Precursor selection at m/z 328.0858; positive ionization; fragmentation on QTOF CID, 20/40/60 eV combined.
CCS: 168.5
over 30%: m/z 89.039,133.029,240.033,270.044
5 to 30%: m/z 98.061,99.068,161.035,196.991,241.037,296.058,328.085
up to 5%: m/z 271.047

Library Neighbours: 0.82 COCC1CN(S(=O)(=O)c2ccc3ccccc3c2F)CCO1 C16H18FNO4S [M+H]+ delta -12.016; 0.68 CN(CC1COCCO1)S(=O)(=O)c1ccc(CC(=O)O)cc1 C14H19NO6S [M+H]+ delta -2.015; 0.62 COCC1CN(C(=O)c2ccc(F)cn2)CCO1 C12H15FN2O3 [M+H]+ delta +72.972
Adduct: [M+H]+
Neutral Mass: 327.0777
Candidate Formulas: C10H13F4N5OS (+2.5 ppm), C14H17NO6S (+2.6 ppm), C12H20ClFNO4P (-5.3 ppm), C7H17F3N3O6P (-6.7 ppm); 69 CHNOPSFCl formulas within 10 ppm
Formula: C14H17NO6S
Fragments: 296.058 C13H14NO5S+; 270.044 C11H12NO5S+; 240.033 C10H10NO4S+; 196.991 C8H5O4S+; 133.029 C8H5O2+; 99.068 C5H9NO+; 98.061 C5H8NO+; 89.039 C7H5+
Neutral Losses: CH4O (methanol) to 296.058
Smiles: C1(=O)OCc2ccc(S(=O)(=O)N3CCOC(COC)C3)cc21
